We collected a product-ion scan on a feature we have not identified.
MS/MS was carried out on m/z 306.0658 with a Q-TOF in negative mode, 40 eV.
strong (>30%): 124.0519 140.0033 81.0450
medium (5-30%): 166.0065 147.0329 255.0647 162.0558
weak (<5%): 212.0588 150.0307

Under [M-H]-, neutral M equals 306.0658 + 1.0073 = 307.0731 Da.
Formula: C14H14ClN3O3, +2.3 ppm, RDBE 9 (one of 60 candidates at 10 ppm).
Annotated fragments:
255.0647 C13H9N3O3-, loss of CH4Cl
166.0065 C8H5ClNO-, loss of C6H8N2O2
162.0558 C9H8NO2-, loss of C5H5ClN2O
124.0519 C5H6N3O-, loss of C9H7ClO2
81.0450 C4H5N2-, loss of C10H8ClNO3
Bond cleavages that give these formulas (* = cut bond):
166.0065 *NC(=O)Cc1c(*)cccc1Cl
162.0558 *NC(=O)Cc1c(*)cccc1OC
124.0519 *Nc1cc(C)[nH]c(=O)n1
The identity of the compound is COc1cccc(Cl)c1CC(=O)Nc1cc(C)[nH]c(=O)n1, formula C14H14ClN3O3.
